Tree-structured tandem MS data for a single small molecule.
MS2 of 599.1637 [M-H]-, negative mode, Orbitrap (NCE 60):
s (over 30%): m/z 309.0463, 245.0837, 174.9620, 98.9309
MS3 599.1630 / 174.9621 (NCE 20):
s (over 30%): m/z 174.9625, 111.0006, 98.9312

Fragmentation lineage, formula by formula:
C31H28ClN6O3S-, minus C25H24N6O gives C6H4ClO2S-
- Neutral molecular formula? C31H29ClN6O3S
- What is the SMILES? N(c1nccc(-c2cccnc2Oc2c(C)ccc3c(NS(=O)(=O)c4ccccc4Cl)cccc23)n1)C1CCCNC1
- Identity: Kira8
